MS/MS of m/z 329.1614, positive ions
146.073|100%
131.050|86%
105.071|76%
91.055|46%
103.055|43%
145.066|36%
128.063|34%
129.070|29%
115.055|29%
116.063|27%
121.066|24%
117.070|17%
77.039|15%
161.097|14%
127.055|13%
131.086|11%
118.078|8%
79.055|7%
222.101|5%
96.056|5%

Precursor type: [M+H]+. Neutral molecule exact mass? 328.1535. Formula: C17H20N4O3. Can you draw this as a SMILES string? COc1cc(C2(C(=O)Nc3ccn(CC(N)=O)n3)CC2)ccc1C. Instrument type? Bruker timsTOF Pro 2. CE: 60 eV. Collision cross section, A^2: 185.8.
